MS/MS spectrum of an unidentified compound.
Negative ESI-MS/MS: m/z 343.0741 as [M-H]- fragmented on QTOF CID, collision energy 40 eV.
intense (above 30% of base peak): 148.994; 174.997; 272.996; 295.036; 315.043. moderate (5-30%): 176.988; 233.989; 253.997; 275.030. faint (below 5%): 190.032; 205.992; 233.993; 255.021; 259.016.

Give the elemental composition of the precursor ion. C15H14F3N2O2S-
Which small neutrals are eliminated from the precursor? C2H4 (ethylene) to 315.043
Determine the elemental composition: C15H15F3N2O2S
Substructure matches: amide; lactam; thioether; benzene ring; trifluoromethyl
Inferred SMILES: C=CCN(CC(F)(F)F)C(=O)c1ccc2c(c1)NC(=O)CCS2
